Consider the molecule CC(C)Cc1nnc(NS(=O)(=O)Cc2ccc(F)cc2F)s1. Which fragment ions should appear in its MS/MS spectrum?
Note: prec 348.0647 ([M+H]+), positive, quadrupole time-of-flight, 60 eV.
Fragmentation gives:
High (>30%): 127.0357 | Mid (5-30%): 101.0203; 107.0295 [C7H4F+]
